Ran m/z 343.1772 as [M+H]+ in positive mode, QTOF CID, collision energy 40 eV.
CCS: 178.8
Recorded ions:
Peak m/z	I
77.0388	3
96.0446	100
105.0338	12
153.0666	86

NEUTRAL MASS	342.1692
DIAGNOSTIC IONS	105.0338 = benzoyl, 77.0388 = phenyl
FORMULA	C18H22N4O3
GROUPS	amide; secondary amine; benzene ring; pyrrolidine; pyrimidine
SMILES	Cn1cc(CN(C(=O)c2ccccc2)C2CCNC2)c(=O)n(C)c1=O
